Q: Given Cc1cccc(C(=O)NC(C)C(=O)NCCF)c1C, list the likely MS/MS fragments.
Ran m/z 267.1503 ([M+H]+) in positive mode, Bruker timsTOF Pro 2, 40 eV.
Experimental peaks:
strong (>30%): 105.071
medium (5-30%): 79.056 103.056 [C5H8FO+] 133.066 134.070
CCS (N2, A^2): 228.0
